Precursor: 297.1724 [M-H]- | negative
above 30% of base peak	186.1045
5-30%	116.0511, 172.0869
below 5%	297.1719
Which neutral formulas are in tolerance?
C17H22N4O (+1.1 ppm), C12H22F4N4 (+5.4 ppm), C16H26O5 (+5.5 ppm), C11H24F2N4O3 (-6.6 ppm); 17 CHNOPSFCl formulas within 10 ppm
Which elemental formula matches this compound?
C17H22N4O
Which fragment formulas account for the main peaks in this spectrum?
186.1045 C11H12N3-, 172.0869 C10H10N3-
Please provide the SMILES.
Cc1cccc(-c2nc(C)nn2CC(=O)NC2CCCC2)c1
Instrument:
Bruker timsTOF Pro 2
CE:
20/40/60 eV combined
CCS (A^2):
181.0
